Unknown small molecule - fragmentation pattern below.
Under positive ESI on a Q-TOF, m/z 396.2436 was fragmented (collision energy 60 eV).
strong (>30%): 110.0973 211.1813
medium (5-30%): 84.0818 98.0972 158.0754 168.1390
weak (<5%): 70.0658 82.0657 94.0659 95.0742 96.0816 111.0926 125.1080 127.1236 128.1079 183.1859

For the [M+H]+ case the neutral comes to 396.2436 - 1.0073 = 395.2363 Da.
Formula: C19H33N5O2S, +2.1 ppm, RDBE 6 (one of 38 candidates at 10 ppm).
Consistent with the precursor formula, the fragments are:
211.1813 C12H23N2O+, loss of C7H11N3OS
168.1390 C10H18NO+, loss of C9H16N4OS
158.0754 C6H12N3S+, loss of C13H22N2O2
127.1236 C7H15N2+, loss of C12H19N3O2S
110.0973 C7H12N+, loss of C12H22N4O2S
98.0972 C6H12N+, loss of C13H22N4O2S
96.0816 C6H10N+, loss of C13H24N4O2S
94.0659 C6H8N+, loss of C13H26N4O2S
84.0818 C5H10N+, loss of C14H24N4O2S; tetrahydropyridinium (piperidine type)
Substructures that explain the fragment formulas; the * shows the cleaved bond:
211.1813 *CN1CCCC(CNC(=O)C(C)(C)C)C1
158.0754 *Nc1nnc(C(C)(C)C)s1
127.1236 *CN1CCCC(CN*)C1
110.0973 *CC1CCCN(C*)C1
The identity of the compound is CC(C)(C)C(=O)NCC1CCCN(CC(=O)Nc2nnc(C(C)(C)C)s2)C1, formula C19H33N5O2S.
